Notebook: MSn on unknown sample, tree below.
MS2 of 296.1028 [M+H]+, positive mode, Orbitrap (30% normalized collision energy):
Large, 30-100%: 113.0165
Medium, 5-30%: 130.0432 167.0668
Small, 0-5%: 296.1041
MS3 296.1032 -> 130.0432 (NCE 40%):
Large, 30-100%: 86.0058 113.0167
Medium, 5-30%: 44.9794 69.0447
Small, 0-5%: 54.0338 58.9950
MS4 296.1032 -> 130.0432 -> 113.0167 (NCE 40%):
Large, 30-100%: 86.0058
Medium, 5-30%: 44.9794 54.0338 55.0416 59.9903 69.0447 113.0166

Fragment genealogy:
C14H16F2N3S+ -(C10H8F2)-> C4H8N3S+ -(H3N)-> C4H5N2S+
{"formula": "C14H15F2N3S", "name": "Nepicastat", "smiles": "NCc1c[nH]c(=S)n1C1CCc2c(F)cc(F)cc2C1"}
